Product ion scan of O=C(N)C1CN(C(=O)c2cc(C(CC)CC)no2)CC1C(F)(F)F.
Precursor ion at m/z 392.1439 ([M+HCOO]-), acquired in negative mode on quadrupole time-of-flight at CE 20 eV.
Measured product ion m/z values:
BEGIN PEAKS
144.026/2
181.098/51
283.127/2
286.120/100
303.133/3
306.126/27
326.133/92
346.138/11
END PEAKS
